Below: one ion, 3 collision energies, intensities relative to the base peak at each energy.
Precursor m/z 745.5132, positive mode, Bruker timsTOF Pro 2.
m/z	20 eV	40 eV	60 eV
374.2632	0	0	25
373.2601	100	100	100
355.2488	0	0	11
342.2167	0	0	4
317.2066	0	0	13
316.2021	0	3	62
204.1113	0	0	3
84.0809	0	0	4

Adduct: [2M+H]+
Fragments: 373.2601 C21H33N4O2+; 355.2488 C21H31N4O+; 316.2021 C18H26N3O2+
Formula: C21H32N4O2
Smiles: CN1CCN(c2cc(C(=O)N3CC(C)(C)OC4(CCCC4)C3)ccn2)CC1
Name: 7,7-dimethyl-9-[2-(4-methylpiperazin-1-yl)pyridine-4-carbonyl]-6-oxa-9-azaspiro[4.5]decane
